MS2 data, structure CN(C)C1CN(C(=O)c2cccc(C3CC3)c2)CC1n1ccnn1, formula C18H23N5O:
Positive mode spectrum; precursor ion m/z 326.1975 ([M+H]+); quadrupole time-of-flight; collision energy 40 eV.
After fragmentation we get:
TALL (>30%): 115.055 / 145.065
MEDIUM (5-30%): 91.055 / 117.070
SHORT (<5%): 81.045 / 95.061 / 96.068 / 108.069 / 109.076 / 214.122 / 283.168
